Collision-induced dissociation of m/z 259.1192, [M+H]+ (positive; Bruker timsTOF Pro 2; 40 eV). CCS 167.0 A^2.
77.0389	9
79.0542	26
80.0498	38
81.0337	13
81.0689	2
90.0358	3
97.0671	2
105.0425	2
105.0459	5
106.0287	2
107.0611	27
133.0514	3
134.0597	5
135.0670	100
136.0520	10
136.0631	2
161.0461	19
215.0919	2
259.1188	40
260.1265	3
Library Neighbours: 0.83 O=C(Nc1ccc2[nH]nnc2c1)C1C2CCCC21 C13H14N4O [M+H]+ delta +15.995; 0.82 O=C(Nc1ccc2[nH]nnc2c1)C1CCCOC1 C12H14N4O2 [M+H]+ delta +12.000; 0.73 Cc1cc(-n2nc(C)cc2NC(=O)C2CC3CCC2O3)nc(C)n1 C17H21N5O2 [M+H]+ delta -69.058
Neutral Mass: 258.1117
Candidate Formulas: C13H14N4O2 (+1.0 ppm), C9H19FO7 (+1.7 ppm), C11H19N2O3P (-5.4 ppm), C7H16F2N4O4 (-7.9 ppm); 17 CHNOPSFCl formulas within 10 ppm
Formula: C13H14N4O2
Smiles: O=C(Nc1ccc2[nH]nnc2c1)C1CC2CCC1O2
